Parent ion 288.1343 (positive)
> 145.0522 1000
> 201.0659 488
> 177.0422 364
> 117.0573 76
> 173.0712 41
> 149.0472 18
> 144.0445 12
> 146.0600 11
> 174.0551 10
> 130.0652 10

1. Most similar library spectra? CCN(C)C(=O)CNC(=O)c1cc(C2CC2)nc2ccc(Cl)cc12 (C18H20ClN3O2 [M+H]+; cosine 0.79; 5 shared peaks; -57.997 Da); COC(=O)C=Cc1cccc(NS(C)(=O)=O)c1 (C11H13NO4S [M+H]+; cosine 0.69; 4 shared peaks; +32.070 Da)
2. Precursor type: [M+H]+
3. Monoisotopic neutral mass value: 287.1270
4. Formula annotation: C15H17N3O3
5. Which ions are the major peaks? 201.0659 C11H9N2O2+, 173.0712 C10H9N2O+, 145.0522 C9H7NO+, 117.0573 C8H7N+
6. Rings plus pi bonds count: 9
7. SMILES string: CC(C)NC(=O)CNC(=O)c1ccnc(-c2ccco2)c1
8. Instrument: Orbitrap ID-X
9. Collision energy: 60% (normalized)
